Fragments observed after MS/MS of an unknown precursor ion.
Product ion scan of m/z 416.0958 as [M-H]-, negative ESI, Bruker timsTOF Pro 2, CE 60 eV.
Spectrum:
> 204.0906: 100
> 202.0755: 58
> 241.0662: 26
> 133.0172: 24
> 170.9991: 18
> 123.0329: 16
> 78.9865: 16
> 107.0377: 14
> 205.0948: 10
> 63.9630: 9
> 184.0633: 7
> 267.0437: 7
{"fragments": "241.0662 C10H13N2O3S-; 133.0172 C7H3NO2-; 107.0377 C6H5NO-; 78.9865 CH3O2S-; 63.9630 O2S-", "formula": "C16H23N3O6S2", "rdbe": "7", "smiles": "S(C)(=O)(=O)N1CCCC1C(=O)Nc1cc(S(=O)(=O)N2CCCC2)ccc1O", "name": "N-[2-hydroxy-5-(pyrrolidine-1-sulfonyl)phenyl]-1-methanesulfonylpyrrolidine-2-carboxamide"}
